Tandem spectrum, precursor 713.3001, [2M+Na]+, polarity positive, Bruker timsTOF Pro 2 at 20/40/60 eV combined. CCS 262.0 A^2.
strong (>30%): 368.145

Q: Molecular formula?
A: C17H22F3NO3
Q: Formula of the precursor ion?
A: C34H44F6N2NaO6+
